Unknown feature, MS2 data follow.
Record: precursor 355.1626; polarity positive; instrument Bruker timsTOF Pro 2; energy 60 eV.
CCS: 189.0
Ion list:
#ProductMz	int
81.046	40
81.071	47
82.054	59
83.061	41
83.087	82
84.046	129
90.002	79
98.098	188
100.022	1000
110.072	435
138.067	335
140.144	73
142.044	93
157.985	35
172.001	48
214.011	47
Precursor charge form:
[M+H]+
Neutral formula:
C16H26N4OS2
Which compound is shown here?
N-cyclohexyl-2-{[5-(cyclopropylamino)-1,3,4-thiadiazol-2-yl]sulfanyl}-N-(propan-2-yl)acetamide
What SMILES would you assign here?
CC(C)N(C(=O)CSc1nnc(NC2CC2)s1)C1CCCCC1
